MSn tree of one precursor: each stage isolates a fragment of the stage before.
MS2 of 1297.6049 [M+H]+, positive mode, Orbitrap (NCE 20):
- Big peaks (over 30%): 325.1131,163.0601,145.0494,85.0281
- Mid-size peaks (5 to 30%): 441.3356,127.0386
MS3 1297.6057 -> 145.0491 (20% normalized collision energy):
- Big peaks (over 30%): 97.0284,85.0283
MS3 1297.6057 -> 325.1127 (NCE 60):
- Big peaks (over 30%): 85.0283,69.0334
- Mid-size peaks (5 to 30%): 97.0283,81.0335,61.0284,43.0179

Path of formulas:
C60H97O30+ -(C54H88O26)-> C6H9O4+
C60H97O30+ -(C48H76O20)-> C12H21O10+
{"formula": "C60H96O30", "smiles": "CC1(C)CCC2(C(=O)OC3OC(COC4OC(CO)C(O)C(O)C4OC4OC(CO)C(O)C(O)C4O)C(O)C(OC4OC(CO)C(O)C(O)C4O)C3O)CCC3(C)C(=CCC4C5(C)CCC(O)C(C)(C(=O)OC6OC(CO)C(O)C(O)C6O)C5CCC43C)C2C1", "main_family": "Caryophyllaceae"}
